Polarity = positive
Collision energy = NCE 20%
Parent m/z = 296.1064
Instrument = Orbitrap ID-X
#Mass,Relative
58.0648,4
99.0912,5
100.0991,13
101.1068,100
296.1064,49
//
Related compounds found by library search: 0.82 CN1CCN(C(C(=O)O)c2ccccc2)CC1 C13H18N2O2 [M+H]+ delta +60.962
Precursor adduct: [M+H]+
What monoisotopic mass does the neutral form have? 295.0991
Predicted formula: C13H17N3O3S
Major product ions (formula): 101.1068 C5H13N2+; 100.0991 C5H12N2+; 99.0912 C5H11N2+; 58.0648 C3H8N+
Which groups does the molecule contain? tertiary amine; sulfonamide; benzene ring; piperazine
Which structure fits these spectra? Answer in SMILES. O=S(=O)(Cc1noc2ccccc12)N1CCN(C)CC1
